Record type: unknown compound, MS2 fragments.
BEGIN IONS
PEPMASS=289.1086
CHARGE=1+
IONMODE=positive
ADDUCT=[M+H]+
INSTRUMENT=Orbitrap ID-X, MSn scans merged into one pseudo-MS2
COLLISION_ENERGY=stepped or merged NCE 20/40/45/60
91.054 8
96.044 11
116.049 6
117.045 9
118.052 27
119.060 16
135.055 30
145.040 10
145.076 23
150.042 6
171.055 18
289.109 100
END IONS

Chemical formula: C17H12N4O. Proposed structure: O=C(Nc1cnc2ccccc2c1)c1ccc2nccn2c1.
